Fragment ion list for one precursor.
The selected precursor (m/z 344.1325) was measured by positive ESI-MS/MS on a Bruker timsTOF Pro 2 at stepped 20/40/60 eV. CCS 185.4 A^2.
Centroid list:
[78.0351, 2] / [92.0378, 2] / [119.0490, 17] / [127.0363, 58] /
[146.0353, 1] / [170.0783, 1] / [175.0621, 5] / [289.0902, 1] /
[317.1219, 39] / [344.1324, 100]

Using [M+H]+, the arithmetic 344.1325 - 1.0073 gives 343.1252 Da for M.
Of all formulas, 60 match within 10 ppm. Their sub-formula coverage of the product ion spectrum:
C17H15F2N5O +2.2 ppm, 100%
C11H17N7O6 +3.5 ppm, 100%
C12H15F6N5 +6.0 ppm, 100%
NOTE: C17H15F2N5O and C11H17N7O6 tie on coverage -> reporting C17H15F2N5O (+2.2 ppm, RDBE 12)
Fragment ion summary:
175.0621 C8H7N4O+, loss of C9H9F2N
127.0363 C7H5F2+, loss of C10H11N5O
Each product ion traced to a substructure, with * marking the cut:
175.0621 *C(=O)c1ccnc(-n2cncn2)c1
127.0363 *Cc1c(F)cccc1F
Answer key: N-[(2,6-difluorophenyl)methyl]-N-ethyl-2-(1H-1,2,4-triazol-1-yl)pyridine-4-carboxamide (C17H15F2N5O); SMILES n1(-c2cc(C(=O)N(CC)Cc3c(F)cccc3F)ccn2)cncn1
